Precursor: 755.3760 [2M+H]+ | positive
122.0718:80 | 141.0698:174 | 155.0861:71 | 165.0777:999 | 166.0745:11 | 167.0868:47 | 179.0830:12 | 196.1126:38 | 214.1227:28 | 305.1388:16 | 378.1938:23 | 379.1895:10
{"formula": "C21H23N5O2", "precursor_ion": "C42H47N10O4+", "smiles": "N(Cc1nnc2n1CCC2)C(=O)N1CC(OCc2cccc3ccccc23)C1", "instrument": "Bruker timsTOF Pro 2", "collision_energy": "60 eV", "ccs": "261.2"}
